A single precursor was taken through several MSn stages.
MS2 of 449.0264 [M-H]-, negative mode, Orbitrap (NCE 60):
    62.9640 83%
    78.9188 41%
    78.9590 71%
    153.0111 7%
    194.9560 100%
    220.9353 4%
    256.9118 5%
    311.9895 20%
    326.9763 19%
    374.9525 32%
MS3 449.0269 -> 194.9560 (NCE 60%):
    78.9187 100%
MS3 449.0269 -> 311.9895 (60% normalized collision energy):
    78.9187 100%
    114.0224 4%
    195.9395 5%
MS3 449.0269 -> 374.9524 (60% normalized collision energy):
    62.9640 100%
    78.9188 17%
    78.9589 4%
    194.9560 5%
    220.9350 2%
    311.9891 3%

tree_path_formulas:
C19H19BrN2O4P- -(C12H15O4P)-> C7H4BrN2-
C19H19BrN2O4P- -(C4H10O)-> C15H9BrN2O3P-
1. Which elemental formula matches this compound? C19H20BrN2O4P
2. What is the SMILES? C(=O)(Nc1ccc(Br)cc1C#N)c1ccc(CP(=O)(OCC)OCC)cc1
3. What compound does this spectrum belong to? Ibrolipim
